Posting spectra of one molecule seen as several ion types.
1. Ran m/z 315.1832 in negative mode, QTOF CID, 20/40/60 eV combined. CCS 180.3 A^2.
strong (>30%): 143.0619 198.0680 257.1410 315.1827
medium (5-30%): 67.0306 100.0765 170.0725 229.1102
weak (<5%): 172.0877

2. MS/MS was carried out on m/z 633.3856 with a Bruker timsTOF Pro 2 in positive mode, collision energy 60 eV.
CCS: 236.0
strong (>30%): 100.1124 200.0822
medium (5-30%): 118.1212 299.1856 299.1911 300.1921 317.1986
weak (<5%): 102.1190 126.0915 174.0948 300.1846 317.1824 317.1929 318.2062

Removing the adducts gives 316.1905 from 315.1832 as [M-H]-, 316.1892 from 633.3856 as [2M+H]+.
FORMULA: C17H24N4O2
FRAGMENTS: from the [2M+H]+ precursor, 317.1986 C17H25N4O2+, 299.1856 C17H23N4O+, 200.0822 C11H10N3O+, 118.1212 C6H16NO+, 100.1124 C6H14N+
SMILES: CCN(CC(C)(C)O)C(=O)NCc1cccc(-n2ccnc2)c1
